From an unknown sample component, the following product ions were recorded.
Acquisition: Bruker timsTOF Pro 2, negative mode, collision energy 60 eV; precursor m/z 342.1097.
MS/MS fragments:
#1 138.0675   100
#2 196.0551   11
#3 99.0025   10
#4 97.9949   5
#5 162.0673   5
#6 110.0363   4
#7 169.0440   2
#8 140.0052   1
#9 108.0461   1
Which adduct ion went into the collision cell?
[M-H]-
What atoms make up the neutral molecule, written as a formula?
C15H19F2N3O2S
In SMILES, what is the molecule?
O=C(Nc1nccs1)C1CCCN1C(=O)C1CCC(F)(F)CC1
Identify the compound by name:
1-(4,4-difluorocyclohexanecarbonyl)-N-(1,3-thiazol-2-yl)pyrrolidine-2-carboxamide
